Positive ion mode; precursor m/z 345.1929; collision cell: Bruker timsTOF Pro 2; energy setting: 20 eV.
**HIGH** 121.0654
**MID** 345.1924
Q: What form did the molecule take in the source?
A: [M+H]+
Q: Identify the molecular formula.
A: C18H24N4O3
Q: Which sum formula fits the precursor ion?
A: C18H25N4O3+
Q: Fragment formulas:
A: 121.0654 C8H9O+
Q: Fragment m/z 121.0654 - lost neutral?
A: C10H16N4O2
Q: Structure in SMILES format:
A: COc1ccc(Cn2ccc(NC(=O)N3CC(O)C(C)(C)C3)n2)cc1
Q: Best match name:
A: 4-hydroxy-N-{1-[(4-methoxyphenyl)methyl]-1H-pyrazol-3-yl}-3,3-dimethylpyrrolidine-1-carboxamide
